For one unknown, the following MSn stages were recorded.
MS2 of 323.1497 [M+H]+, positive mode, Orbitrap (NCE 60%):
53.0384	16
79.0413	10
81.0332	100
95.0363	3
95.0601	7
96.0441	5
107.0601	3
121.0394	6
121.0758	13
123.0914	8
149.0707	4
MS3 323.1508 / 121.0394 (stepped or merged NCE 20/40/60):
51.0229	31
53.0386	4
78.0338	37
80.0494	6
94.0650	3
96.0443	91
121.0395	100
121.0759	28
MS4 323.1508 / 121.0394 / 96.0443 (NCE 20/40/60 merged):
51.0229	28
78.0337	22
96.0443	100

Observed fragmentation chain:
C18H19N4O2+, minus C12H14N2O gives C6H5N2O+
1. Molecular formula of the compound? C18H18N4O2
2. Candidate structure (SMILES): Cn1nc2c(c1C(=O)N(Cc1ccco1)c1ccccn1)CCC2
